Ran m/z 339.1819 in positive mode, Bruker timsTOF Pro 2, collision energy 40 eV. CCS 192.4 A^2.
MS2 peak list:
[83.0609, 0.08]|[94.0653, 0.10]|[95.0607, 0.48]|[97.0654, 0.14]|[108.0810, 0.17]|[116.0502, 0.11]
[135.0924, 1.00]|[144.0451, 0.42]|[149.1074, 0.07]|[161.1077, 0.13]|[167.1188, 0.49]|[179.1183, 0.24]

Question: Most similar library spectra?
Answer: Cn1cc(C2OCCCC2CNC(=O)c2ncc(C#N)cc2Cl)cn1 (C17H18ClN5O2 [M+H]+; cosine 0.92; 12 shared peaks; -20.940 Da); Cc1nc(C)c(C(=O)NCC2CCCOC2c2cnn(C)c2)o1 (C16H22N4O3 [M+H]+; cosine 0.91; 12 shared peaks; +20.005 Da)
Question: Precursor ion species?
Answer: [M+H]+
Question: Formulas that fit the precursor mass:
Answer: C12H22N10S (-1.0 ppm), C19H22N4O2 (+1.0 ppm), C14H23ClN8 (+3.6 ppm); 39 CHNOPSFCl formulas within 10 ppm
Question: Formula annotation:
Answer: C19H22N4O2
Question: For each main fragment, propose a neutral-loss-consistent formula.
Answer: 179.1183 C10H15N2O+, 167.1188 C9H15N2O+, 144.0451 C9H6NO+, 135.0924 C8H11N2+, 95.0607 C5H7N2+
Question: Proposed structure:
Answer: Cc1cc(C#N)ccc1C(=O)NCC1CCCOC1c1cnn(C)c1
Question: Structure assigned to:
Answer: 4-cyano-2-methyl-N-{[(2R,3S)-2-(1-methyl-1H-pyrazol-4-yl)oxan-3-yl]methyl}benzamide
